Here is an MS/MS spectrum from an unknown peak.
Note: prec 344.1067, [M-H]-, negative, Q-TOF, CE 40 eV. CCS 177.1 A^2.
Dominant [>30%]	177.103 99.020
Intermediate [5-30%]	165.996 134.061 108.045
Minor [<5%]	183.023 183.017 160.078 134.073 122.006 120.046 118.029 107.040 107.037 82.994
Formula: C17H19N3O3S
Name: N-{2-[4-(2-hydroxyphenyl)piperazin-1-yl]-2-oxoethyl}thiophene-2-carboxamide
Smiles: O=C(NCC(=O)N1CCN(c2ccccc2O)CC1)c1cccs1
